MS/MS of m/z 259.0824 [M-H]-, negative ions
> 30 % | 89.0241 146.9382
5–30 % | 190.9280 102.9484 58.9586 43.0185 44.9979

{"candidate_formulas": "C7H12F4N4O2 (+0.1 ppm), C11H16O7 (+0.3 ppm), C12H20O2S2 (-3.1 ppm), C6H17ClN4O5 (+3.6 ppm), C10H11F3N4O (+4.5 ppm); 13 CHNOPSFCl formulas within 5 ppm", "formula": "C11H16O7", "precursor_ion": "C11H15O7-", "smiles": "COC(=O)C1=CC(O)C(O)C(OC(C)C(=O)O)C1", "instrument": "Orbitrap ID-X", "collision_energy": "stepped or merged NCE 15/20/60"}
